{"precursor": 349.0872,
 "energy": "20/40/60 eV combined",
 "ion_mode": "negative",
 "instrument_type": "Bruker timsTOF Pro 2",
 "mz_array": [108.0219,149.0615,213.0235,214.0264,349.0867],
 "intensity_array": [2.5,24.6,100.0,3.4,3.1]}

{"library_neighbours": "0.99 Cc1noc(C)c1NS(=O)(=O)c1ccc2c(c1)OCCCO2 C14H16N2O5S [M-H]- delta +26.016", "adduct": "[M-H]-", "neutral_mass": "350.0936", "candidate_formulas": "C16H18N2O5S (+2.4 ppm), C13H22ClF3O3S (+4.1 ppm), C11H22ClF2N2O4P (-8.3 ppm), C9H10F4N10O (-8.7 ppm); 115 CHNOPSFCl formulas within 10 ppm", "formula": "C16H18N2O5S", "fragments": "213.0235 C9H9O4S-, 149.0615 C9H9O2-", "groups": "sulfonamide, benzene ring", "smiles": "Cc1noc(C2CC2)c1NS(=O)(=O)c1ccc2c(c1)OCCCO2"}
